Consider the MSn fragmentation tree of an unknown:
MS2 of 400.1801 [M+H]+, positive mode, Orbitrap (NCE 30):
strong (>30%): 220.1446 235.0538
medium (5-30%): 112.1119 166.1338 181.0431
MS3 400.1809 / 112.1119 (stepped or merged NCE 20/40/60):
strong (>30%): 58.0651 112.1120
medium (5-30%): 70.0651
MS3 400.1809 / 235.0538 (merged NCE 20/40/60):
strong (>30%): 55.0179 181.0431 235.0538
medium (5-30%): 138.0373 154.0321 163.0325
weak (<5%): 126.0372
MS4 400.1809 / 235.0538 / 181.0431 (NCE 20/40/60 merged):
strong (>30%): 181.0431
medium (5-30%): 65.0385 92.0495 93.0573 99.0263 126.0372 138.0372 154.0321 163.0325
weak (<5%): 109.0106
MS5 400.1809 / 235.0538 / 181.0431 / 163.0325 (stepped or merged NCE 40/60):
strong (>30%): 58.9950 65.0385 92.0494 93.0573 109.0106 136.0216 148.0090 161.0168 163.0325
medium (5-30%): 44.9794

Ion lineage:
C20H26N5O2S+, minus C13H12N4O2S gives C7H14N+
C20H26N5O2S+, minus C9H15N3 gives C11H11N2O2S+, minus C3H2O gives C8H9N2OS+, minus H2O gives C8H7N2S+
Molecular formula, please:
C20H25N5O2S
SMILES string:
Cc1cc(C2CCCN(C(=O)CCn3cnc4sc(C)c(C)c4c3=O)C2)n[nH]1
